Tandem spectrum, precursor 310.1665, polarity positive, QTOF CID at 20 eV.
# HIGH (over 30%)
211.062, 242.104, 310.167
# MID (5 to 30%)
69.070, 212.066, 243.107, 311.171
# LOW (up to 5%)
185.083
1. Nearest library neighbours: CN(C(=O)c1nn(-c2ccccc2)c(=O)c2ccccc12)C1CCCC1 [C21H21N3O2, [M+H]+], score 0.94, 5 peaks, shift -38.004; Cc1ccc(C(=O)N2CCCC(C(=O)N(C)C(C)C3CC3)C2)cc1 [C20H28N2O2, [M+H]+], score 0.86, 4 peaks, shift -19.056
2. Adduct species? [M+H]+
3. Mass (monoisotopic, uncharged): 309.1590
4. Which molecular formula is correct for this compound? C17H19N5O
5. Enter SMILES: CN(C(=O)c1ccc(-n2ncc(C#N)c2N)cc1)C(C)C1CC1
